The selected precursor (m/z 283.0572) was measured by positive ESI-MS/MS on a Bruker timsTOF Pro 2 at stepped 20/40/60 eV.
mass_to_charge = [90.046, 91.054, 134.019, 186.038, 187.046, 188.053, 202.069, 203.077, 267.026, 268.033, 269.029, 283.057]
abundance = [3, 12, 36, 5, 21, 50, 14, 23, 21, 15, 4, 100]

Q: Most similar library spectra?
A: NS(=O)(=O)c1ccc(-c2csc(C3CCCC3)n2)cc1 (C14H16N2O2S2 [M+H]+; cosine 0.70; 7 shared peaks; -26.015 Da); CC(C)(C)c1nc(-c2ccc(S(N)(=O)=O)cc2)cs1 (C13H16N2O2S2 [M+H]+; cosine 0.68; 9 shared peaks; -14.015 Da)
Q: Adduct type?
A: [M+H]+
Q: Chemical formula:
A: C12H14N2O2S2
Q: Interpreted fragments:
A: 268.033 C11H12N2O2S2+; 267.026 C11H11N2O2S2+; 203.077 C12H13NS+; 188.053 C11H10NS+; 187.046 C11H9NS+
Q: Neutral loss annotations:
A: CH3 (a methyl radical) to 268.033
Q: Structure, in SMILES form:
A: CC(C)c1nc(-c2ccc(S(N)(=O)=O)cc2)cs1
